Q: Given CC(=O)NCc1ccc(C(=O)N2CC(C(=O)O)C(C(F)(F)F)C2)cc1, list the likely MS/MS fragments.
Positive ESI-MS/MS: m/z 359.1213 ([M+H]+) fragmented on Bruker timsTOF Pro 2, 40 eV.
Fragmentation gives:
ions <- data.frame(mz = c(89.039, 90.047, 91.055, 105.034, 106.066, 118.042, 134.061, 138.053, 148.076, 176.071, 182.043, 226.085, 236.070, 237.077, 254.079, 255.087, 272.090, 280.080, 282.075, 300.085),
  intensity = c(4, 5, 14, 3, 9, 19, 18, 2, 6, 81, 2, 2, 4, 16, 9, 21, 100, 4, 11, 30),
  annotation = c(NA, NA, NA, "C7H5O+", NA, "C8H6O+", NA, "C5H7F3N+", "C9H10NO+", NA, "C6H7F3NO2+", "C12H11F3N+", NA, NA, "C13H11F3NO+", NA, "C13H13F3NO2+", NA, NA, "C14H13F3NO3+"))
CCS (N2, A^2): 180.8
